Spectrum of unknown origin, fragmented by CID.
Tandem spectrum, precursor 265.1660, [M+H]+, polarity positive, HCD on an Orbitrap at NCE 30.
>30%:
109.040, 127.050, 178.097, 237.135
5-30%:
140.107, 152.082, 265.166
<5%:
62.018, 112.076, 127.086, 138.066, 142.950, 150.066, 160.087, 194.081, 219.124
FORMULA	C13H20N4O2
SMILES	Cn1ccc(C(=O)N2CCC(N3CCOCC3)C2)n1
